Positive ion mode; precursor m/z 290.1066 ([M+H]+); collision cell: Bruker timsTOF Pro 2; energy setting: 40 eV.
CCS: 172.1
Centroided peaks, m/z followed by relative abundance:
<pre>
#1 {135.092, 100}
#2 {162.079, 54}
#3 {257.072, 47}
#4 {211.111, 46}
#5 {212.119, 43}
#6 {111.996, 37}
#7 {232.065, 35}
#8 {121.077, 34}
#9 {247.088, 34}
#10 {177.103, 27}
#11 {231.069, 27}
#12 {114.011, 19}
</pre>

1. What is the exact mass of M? 289.0982
2. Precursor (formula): C15H17ClN3O+
3. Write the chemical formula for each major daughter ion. 257.072 C14H12ClN3+, 232.065 C12H11ClN3+, 212.119 C13H14N3+, 135.092 C8H11N2+, 111.996 C5H3ClN+
4. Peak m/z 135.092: C8H11N2+
5. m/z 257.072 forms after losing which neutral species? CH5O
6. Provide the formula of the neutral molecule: C15H16ClN3O
7. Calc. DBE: 9
8. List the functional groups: amide; aniline nitrogen; benzene ring; pyridine; aryl chloride
9. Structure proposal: Cc1c(NC(=O)c2ccc(Cl)cn2)cccc1N(C)C
